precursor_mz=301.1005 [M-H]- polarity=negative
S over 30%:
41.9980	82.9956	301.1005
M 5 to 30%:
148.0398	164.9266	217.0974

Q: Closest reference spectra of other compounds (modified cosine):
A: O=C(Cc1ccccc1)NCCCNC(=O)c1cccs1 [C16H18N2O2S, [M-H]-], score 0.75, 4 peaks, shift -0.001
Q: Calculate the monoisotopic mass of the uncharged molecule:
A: 302.1089
Q: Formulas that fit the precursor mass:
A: C10H23ClN2O4S (+3.5 ppm), C16H18N2O2S (-3.7 ppm), C7H20FN6O2PS (-4.1 ppm); 24 CHNOPSFCl formulas within 5 ppm
Q: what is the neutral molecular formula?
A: C16H18N2O2S
Q: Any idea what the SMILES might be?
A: CCc1ccc(C(=O)NCCNC(=O)c2cccs2)cc1
Q: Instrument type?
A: Orbitrap ID-X
Q: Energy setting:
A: merged NCE 20/30/60
